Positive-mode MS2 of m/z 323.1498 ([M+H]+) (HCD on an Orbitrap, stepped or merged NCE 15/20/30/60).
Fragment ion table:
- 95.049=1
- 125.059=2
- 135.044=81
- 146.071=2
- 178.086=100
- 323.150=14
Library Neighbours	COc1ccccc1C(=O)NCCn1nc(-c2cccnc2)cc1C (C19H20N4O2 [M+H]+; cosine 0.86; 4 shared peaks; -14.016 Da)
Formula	C18H18N4O2
Precursor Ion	C18H19N4O2+
Fragments	178.086 C10H12NO2+, 135.044 C8H7O2+
Smiles	COc1ccc(C(=O)NCCn2ccnc2-c2cccnc2)cc1
